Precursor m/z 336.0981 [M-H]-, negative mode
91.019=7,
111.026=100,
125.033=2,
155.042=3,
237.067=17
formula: C13H15F4N3O3
smiles: O=C(CNC(=O)NCCOc1ccc(F)cc1)NCC(F)(F)F
instrument: Bruker timsTOF Pro 2
collision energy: stepped 20/40/60 eV
ccs: 184.2
